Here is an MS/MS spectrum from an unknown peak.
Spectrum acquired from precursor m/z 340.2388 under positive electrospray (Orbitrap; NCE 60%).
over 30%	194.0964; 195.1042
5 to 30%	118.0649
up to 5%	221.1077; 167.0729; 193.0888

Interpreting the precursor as [M+H]+ gives M = 340.2388 - 1.0073, i.e. 339.2315 Da.
The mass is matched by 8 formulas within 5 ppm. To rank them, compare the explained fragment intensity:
C21H29N3O +1.4 ppm, 98%
C13H33N5O3S +3.3 ppm, 93%
C11H27F2N9O +2.5 ppm, 51%
Formula C21H29N3O matches the most product ion signal (+1.4 ppm, 9 rings plus double bonds).
Here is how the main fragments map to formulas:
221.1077 C15H13N2+, loss of C6H17NO
195.1042 C14H13N+, loss of C7H17N2O
194.0964 C14H12N+, loss of C7H18N2O
118.0649 C8H8N+, loss of C13H22N2O
Each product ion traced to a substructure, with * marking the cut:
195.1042 *CCC(*)(c1ccccc1)c1ccccn1
194.0964 *CCC(*)(c1ccccc1)c1ccccn1
The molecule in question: disopyramide (C21H29N3O), SMILES CC(C)N(CCC(C(N)=O)(c1ccccc1)c1ccccn1)C(C)C.
